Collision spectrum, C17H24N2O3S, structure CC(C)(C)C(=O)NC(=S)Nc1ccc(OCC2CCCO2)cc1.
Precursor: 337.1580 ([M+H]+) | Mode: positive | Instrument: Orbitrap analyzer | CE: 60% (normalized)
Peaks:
41.0384 21 C3H5+
43.0176 32 C2H3O+
57.0696 999 C4H9+
67.0538 33 C5H7+
84.0804 194 C5H10N+
85.0644 156 C5H9O+
102.0910 830 C5H12NO+
110.0597 98 C6H8NO+
152.0162 40 C7H6NOS+
194.1177 59 C11H16NO2+
236.0743 23 C12H14NO2S+
